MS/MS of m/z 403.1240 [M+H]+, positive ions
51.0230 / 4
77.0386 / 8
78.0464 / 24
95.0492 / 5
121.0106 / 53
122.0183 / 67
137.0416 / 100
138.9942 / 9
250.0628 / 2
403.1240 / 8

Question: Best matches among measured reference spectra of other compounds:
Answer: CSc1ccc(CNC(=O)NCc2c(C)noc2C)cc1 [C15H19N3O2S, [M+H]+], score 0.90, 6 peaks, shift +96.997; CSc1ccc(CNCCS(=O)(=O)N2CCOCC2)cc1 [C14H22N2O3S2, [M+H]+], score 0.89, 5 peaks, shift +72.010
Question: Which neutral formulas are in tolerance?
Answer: C21H23ClN2O2S (-0.4 ppm), C29H19Cl (-2.0 ppm), C12H23ClN4O9 (+3.4 ppm), C18H21ClF6O (-4.4 ppm), C15H19FN4O8 (-4.9 ppm); 95 CHNOPSFCl formulas within 5 ppm
Question: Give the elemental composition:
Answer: C21H23ClN2O2S
Question: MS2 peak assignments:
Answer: 138.9942 C7H4ClO+, 137.0416 C8H9S+, 122.0183 C7H6S+, 121.0106 C7H5S+, 95.0492 C6H7O+, 78.0464 C6H6+, 77.0386 C6H5+, 51.0230 C4H3+
Question: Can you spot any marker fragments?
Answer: 77.0386 = phenyl
Question: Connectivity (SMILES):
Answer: CSc1ccc(CNC(=O)C2CCCN(C(=O)c3ccccc3Cl)C2)cc1
Question: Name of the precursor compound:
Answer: 1-(2-CHLOROBENZOYL)-N-{[4-(METHYLSULFANYL)PHENYL]METHYL}PIPERIDINE-3-CARBOXAMIDE
Question: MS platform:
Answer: Orbitrap ID-X, MSn scans merged into one pseudo-MS2
Question: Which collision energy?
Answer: stepped or merged NCE 15/20/40/60
